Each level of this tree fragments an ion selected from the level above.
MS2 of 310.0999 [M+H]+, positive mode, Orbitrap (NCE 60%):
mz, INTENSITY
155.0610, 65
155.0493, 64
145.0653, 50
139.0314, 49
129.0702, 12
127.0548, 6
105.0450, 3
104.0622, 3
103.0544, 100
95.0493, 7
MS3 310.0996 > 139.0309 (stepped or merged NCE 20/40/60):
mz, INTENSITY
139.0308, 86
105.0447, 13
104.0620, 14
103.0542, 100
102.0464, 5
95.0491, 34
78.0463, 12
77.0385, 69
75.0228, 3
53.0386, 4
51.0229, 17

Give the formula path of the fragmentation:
C19H17ClNO+ -(C11H9NO)-> C8H8Cl+
1. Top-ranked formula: C19H16ClNO
2. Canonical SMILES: c1ccc2ccccc2c1C(=O)NCCc1cccc(Cl)c1
